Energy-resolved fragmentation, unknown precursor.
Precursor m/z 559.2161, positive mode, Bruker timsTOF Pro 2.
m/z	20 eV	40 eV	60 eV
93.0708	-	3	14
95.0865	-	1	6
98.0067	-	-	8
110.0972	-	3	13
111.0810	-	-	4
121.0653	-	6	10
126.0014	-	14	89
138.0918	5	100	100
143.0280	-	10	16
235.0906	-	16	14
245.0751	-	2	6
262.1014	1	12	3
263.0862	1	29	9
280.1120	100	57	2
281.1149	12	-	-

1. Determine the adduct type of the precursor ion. [2M+H]+
2. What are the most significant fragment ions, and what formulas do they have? 262.1014 C13H16N3OS+, 235.0906 C12H15N2OS+, 143.0280 C5H7N2OS+, 138.0918 C8H12NO+, 126.0014 C5H4NOS+, 110.0972 C7H12N+, 93.0708 C7H9+
3. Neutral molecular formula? C13H17N3O2S
4. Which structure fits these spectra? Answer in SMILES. Cc1cc(C(=O)NC2CCC(=O)NC2C2CC2)ns1
5. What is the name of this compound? N-(2-cyclopropyl-6-oxopiperidin-3-yl)-5-methyl-1,2-thiazole-3-carboxamide
